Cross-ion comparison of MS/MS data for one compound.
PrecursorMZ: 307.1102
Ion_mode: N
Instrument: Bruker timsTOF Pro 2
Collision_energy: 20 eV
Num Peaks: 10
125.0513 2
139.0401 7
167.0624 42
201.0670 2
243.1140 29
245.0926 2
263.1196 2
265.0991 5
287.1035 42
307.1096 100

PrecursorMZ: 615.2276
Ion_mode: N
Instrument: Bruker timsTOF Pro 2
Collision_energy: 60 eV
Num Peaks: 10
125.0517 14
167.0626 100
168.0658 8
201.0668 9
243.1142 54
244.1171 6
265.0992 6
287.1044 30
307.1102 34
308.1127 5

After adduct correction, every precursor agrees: 308.1175 from 307.1102 as [M-H]-, 308.1174 from 615.2276 as [2M-H]-.
1. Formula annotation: C15H17FN2O4
2. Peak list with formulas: from the [M-H]- precursor, 287.1035 C15H15N2O4-; 265.0991 C13H14FN2O3-; 243.1140 C14H15N2O2-; 167.0624 C8H8FN2O-; 139.0401 C7H7O3-
3. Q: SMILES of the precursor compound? CC(=O)Nc1ccc(F)c(NC(=O)C2CCC(C(=O)O)C2)c1
